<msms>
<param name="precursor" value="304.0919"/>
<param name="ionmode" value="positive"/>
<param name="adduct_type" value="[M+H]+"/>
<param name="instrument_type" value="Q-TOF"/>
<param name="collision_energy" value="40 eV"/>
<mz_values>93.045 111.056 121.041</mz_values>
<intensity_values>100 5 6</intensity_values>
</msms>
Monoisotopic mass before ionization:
303.0842
Best-fit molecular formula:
C15H14FN3OS
Fragmentation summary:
121.041 C6H5N2O+, 93.045 C5H5N2+
Proposed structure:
Cc1cnc(C(=O)N2CCCSc3ccc(F)cc32)cn1
Q: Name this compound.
7-fluoro-5-(5-methylpyrazine-2-carbonyl)-2,3,4,5-tetrahydro-1,5-benzothiazepine
